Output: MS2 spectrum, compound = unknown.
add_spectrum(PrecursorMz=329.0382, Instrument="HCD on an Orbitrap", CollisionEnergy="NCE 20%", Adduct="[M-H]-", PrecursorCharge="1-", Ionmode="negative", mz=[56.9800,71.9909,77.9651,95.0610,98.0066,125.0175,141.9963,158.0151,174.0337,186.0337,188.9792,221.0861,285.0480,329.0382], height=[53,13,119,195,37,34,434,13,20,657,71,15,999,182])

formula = C11H14N4O4S2
smiles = Cc1n[nH]c(C)c1S(=O)(=O)NCCc1nc(C(=O)O)cs1
